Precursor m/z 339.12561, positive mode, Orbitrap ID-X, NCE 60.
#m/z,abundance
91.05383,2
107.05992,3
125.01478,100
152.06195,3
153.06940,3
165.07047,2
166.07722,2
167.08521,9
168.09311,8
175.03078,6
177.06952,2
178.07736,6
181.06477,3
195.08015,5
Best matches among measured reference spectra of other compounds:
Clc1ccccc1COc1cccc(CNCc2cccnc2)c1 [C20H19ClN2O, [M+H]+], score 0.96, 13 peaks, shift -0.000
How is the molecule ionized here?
[M+H]+
Possible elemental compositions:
C10H17ClF2N8O (+0.4 ppm), C20H19ClN2O (-0.8 ppm), C11H23N4O4PS (+1.7 ppm); 37 CHNOPSFCl formulas within 5 ppm
Identify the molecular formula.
C20H19ClN2O
Fragmentation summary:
168.09311 C13H12+; 167.08521 C13H11+; 125.01478 C7H6Cl+
Substructure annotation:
secondary amine, benzene ring, pyridine, aryl chloride
Translate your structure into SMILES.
c1ccc(CNCc2cccc(OCc3ccc(Cl)cc3)c2)nc1
